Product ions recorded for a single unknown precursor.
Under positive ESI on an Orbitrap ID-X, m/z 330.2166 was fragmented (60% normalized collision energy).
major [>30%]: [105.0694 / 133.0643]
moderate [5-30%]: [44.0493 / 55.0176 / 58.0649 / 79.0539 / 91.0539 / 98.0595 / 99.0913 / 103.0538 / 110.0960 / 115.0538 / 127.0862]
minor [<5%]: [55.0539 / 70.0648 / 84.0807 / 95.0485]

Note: [M+H]+ assumed; M = 330.2166 - 1.0073 = 329.2093 Da.
Candidate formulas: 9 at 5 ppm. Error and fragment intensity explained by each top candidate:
C14H28ClN7 -0.4 ppm, 46%
C14H27F4N3O +0.9 ppm, 12%
C12H24FN9O +1.6 ppm, 94%
C19H27N3O2 -3.0 ppm, 100%
C17H26F3N3 +4.4 ppm, 49%
Top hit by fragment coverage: C19H27N3O2 [-3.0 ppm, RDBE 8]
Fragment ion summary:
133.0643 C9H9O+, loss of C10H19N3O
127.0862 C6H11N2O+, loss of C13H17NO
115.0538 C9H7+, loss of C10H21N3O2
105.0694 C8H9+, loss of C11H19N3O2
99.0913 C5H11N2+, loss of C14H17NO2
91.0539 C7H7+, loss of C12H21N3O2; benzyl/tropylium
79.0539 C6H7+, loss of C13H21N3O2
58.0649 C3H8N+, loss of C16H20N2O2
55.0176 C3H3O+, loss of C16H25N3O
Solution: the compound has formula C19H27N3O2 and SMILES CCc1ccccc1C(=O)NC1CCN(C2CCN(C)C2=O)CC1.
